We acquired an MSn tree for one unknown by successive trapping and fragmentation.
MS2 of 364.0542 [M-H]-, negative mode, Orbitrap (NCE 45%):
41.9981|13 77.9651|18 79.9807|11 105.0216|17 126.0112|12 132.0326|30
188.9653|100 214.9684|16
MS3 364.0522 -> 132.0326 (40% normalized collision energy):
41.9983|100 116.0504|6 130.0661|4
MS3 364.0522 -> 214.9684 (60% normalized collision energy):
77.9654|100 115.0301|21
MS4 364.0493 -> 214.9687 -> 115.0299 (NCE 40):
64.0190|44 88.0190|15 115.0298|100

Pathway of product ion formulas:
C16H15ClN3O3S- -(C9H11NO)-> C7H4ClN2O2S- -(ClHO2S)-> C7H3N2-
Give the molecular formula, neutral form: C16H16ClN3O3S. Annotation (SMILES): CC1Cc2ccccc2N1NC(=O)c1ccc(Cl)c(S(N)(=O)=O)c1. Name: Indapamide.
